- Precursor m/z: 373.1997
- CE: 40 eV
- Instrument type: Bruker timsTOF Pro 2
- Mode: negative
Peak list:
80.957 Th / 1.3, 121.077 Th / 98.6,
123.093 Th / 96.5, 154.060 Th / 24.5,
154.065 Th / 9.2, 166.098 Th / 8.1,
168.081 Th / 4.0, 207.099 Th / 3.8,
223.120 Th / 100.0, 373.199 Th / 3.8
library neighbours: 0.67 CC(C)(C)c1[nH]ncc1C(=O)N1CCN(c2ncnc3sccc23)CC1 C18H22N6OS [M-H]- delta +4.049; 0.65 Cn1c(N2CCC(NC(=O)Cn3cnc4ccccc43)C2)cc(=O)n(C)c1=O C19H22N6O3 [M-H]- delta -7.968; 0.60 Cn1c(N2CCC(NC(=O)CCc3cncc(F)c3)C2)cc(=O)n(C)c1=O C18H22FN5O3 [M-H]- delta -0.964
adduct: [M-H]-
candidate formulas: C18H31F5S (+0.8 ppm), C18H26N6O3 (+0.9 ppm), C15H30ClF3N4O (+2.5 ppm), C20H35ClO2S (+6.3 ppm), C17H33ClF2O4 (+9.2 ppm); 60 CHNOPSFCl formulas within 10 ppm
formula: C18H26N6O3
fragments: 223.120 C10H15N4O2-, 123.093 C7H11N2-, 121.077 C7H9N2-
groups: amide, pyrrolidine, pyrazole, pyrimidine
smiles: CCc1cc(CC(=O)NC2CCN(c3cc(=O)n(C)c(=O)n3C)C2)n(C)n1
